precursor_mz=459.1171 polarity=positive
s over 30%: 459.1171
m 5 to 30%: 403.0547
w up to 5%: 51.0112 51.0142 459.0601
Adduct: [M+H]+
Candidate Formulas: C19H19N6O6P (-1.2 ppm), C16H15ClF4N10 (-1.7 ppm), C21H22N4O4S2 (+3.4 ppm), C13H23F5N4O4S2 (+3.8 ppm); 182 CHNOPSFCl formulas within 5 ppm
Formula: C21H22N4O4S2
Precursor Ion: C21H23N4O4S2+
Fragments: 403.0547 C17H15N4O4S2+
Class: Organoheterocyclic compounds > Diazanaphthalenes > Benzodiazines
Smiles: CC(C)(C)S(=O)(=O)c1cc2c(Nc3ccc4scnc4c3)ncnc2cc1OCCO
Name: RIP2 kinase inhibitor 1
Instrument: Orbitrap ID-X
Collision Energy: NCE 15
